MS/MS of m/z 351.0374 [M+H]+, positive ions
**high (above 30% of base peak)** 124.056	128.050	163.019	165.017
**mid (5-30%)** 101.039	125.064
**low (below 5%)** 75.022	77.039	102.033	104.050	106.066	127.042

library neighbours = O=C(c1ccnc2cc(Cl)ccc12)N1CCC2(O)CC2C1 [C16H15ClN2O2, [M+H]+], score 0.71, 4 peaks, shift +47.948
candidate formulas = C7H14ClF2N6O2PS (+2.3 ppm), C16H12ClFN2O2S (+2.6 ppm), C15H12FN2O3PS (+3.1 ppm), C10H17ClFO8P (-9.2 ppm), C14H12ClN4O3P (-9.8 ppm); 140 CHNOPSFCl formulas within 10 ppm
formula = C16H12ClFN2O2S
fragments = 124.056 C7H7FN+
groups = aniline nitrogen; sulfonamide; benzene ring; pyridine; aryl fluoride; aryl chloride
smiles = c1(F)cc(C)ccc1NS(=O)(=O)c1ccc(Cl)c2ncccc12
instrument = Bruker timsTOF Pro 2
collision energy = 60 eV
ccs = 171.5
